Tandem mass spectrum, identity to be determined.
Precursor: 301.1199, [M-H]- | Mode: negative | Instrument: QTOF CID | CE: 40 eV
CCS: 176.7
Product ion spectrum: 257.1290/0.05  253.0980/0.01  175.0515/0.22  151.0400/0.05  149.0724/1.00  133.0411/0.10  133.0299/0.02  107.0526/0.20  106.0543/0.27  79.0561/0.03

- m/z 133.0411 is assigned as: C7H5N2O-
- Neutral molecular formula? C16H18N2O4
- Annotation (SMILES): CC(=O)Nc1ccc(NC(=O)C2CC=CCC2C(=O)O)cc1
- Compound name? 6-[(4-acetamidophenyl)carbamoyl]cyclohex-3-ene-1-carboxylic acid
